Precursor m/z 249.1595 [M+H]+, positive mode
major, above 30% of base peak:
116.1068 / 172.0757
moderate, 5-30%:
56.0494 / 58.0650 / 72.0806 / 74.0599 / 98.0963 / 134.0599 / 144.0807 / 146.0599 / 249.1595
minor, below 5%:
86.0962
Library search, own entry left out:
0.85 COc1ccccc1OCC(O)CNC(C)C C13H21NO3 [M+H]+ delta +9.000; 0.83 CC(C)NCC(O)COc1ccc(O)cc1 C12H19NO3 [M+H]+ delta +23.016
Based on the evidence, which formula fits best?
C14H20N2O2
Precursor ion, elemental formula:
C14H21N2O2+
Assigned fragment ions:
172.0757 C11H10NO+; 146.0599 C9H8NO+; 116.1068 C6H14NO+; 98.0963 C6H12N+; 74.0599 C3H8NO+; 72.0806 C4H10N+; 58.0650 C3H8N+; 56.0494 C3H6N+
Chemotaxonomic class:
Indoles and derivatives / Indoles
Name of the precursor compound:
pindolol
Canonical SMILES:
CC(C)NCC(O)COc1cccc2[nH]ccc12
Instrument:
Orbitrap ID-X
Collision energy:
NCE 30
